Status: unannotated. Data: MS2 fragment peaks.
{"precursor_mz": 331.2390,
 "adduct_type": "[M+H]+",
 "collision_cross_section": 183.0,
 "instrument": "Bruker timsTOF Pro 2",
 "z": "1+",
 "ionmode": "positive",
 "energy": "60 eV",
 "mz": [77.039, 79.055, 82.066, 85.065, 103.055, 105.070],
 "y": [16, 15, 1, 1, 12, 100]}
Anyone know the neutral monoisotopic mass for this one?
330.2307
Proposed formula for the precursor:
C20H31N2O2+
Product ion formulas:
105.070 C8H9+; 103.055 C8H7+; 79.055 C6H7+; 77.039 C6H5+
Write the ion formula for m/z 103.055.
C8H7+
Loss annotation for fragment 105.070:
C12H22N2O2
Key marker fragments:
77.039 = phenyl
What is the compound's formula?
C20H30N2O2
Q: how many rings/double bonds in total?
7
Structural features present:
amide; methoxy; tertiary amine; benzene ring; piperidine
Library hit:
2-(1-methoxycyclobutyl)-N-{1-[(2-methylphenyl)methyl]piperidin-4-yl}acetamide
Q: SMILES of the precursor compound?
c1ccc(CN2CCC(NC(=O)CC3(OC)CCC3)CC2)c(C)c1
